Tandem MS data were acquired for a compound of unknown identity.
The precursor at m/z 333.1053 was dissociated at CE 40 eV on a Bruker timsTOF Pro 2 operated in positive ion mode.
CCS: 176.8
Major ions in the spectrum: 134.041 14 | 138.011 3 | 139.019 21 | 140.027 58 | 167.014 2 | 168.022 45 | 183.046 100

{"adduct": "[M+H]+", "formula": "C17H14F2N2O3", "groups": "amide; methoxy; nitrile; benzene ring; aryl fluoride", "smiles": "COc1ccc(F)c(C(=O)NCc2cc(C#N)ccc2F)c1OC"}
